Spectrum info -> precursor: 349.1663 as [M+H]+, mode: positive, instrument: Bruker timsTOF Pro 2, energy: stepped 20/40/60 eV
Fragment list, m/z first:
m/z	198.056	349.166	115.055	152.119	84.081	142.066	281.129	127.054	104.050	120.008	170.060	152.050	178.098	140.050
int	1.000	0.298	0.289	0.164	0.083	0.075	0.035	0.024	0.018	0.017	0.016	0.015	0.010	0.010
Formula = C20H20N4O2
Smiles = O=C(c1ccc(-c2ccccc2)[nH]c1=O)N1CCCC(n2cccn2)C1
